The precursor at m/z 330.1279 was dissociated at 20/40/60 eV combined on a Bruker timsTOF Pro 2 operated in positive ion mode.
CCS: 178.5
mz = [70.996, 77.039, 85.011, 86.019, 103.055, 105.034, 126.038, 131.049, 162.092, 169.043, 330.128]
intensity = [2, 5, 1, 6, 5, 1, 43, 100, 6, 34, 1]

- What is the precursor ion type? [M+H]+
- Formula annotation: C17H19N3O2S
- Write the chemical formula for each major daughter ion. 169.043 C7H9N2OS+; 131.049 C9H7O+; 126.038 C6H8NS+
- SMILES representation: Cc1nc(CNC(=O)N(C)Cc2cc3ccccc3o2)sc1C
- Identify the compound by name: 3-[(1-benzofuran-2-yl)methyl]-1-[(4,5-dimethyl-1,3-thiazol-2-yl)methyl]-3-methylurea
